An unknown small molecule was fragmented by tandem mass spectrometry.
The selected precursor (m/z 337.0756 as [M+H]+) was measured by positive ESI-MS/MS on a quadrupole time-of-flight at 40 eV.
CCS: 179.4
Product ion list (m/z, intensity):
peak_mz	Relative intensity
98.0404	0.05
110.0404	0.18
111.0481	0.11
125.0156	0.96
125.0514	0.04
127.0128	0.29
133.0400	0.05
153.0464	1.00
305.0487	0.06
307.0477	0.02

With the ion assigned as [M+H]+, the free molecule has mass 337.0756 - 1.0073 = 336.0683.
Elemental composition C16H14ClFN2O3 (+1.9 ppm, RDBE 10), picked from 108 formulas within 10 ppm.
Diagnostic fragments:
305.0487 C15H11ClFN2O2+, loss of methanol (CH4O)
133.0400 C7H5N2O+, loss of C9H10ClFO2
125.0514 C6H6FN2+, loss of C10H9ClO3
125.0156 C7H6Cl+, loss of C9H9FN2O3; chlorobenzyl
111.0481 C6H6FN+, loss of C10H9ClNO3
110.0404 C6H5FN+, loss of C10H10ClNO3
Compound: COC(=O)Nc1cc(NC(=O)Cc2ccc(Cl)cc2)ccc1F; Formula: C16H14ClFN2O3
